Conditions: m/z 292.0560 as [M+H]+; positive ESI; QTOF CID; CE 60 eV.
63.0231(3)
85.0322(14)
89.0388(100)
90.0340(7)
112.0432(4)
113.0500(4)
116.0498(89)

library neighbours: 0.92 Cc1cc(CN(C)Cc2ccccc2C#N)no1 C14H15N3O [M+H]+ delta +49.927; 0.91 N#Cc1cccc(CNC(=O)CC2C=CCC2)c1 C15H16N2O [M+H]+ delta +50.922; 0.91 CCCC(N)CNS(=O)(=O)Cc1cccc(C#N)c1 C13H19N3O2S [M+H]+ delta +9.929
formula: C13H10FN3O2S
fragments: 116.0498 C8H6N+; 113.0500 C5H6FN2+; 89.0388 C7H5+
groups: nitrile; sulfonamide; benzene ring; pyridine; aryl fluoride
smiles: N#Cc1ccc(CS(=O)(=O)Nc2ccncc2F)cc1
